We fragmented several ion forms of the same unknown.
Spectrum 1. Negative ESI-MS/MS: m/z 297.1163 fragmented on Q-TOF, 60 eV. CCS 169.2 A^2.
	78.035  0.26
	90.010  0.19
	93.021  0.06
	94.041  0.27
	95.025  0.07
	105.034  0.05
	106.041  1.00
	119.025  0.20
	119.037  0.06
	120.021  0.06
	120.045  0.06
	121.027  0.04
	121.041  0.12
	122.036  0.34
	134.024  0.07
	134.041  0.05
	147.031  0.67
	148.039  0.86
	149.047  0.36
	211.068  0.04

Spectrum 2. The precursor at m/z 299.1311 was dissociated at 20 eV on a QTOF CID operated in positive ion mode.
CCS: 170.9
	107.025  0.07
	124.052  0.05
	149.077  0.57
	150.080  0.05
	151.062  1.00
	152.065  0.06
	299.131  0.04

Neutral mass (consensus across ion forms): 298.1236 from 297.1163 as [M-H]-, 298.1238 from 299.1311 as [M+H]+
Q: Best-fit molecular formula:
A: C16H15FN4O
Q: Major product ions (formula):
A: from the [M+H]+ precursor, 151.062 C6H7N4O+, 149.077 C10H10F+
Q: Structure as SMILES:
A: Cc1noc2ncnc(NC3CCCc4cc(F)ccc43)c12
